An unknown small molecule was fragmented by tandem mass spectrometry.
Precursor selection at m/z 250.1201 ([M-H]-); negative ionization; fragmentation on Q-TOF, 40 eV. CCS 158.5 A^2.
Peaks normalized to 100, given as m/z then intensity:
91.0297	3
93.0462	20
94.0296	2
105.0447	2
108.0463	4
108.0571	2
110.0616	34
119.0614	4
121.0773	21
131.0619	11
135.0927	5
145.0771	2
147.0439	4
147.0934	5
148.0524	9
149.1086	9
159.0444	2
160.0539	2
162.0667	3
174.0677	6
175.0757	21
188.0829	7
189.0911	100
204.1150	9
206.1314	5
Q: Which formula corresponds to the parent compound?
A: C12H17N3O3
Q: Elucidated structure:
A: CC(C)c1ncncc1C(=O)N(C)C(C)C(=O)O
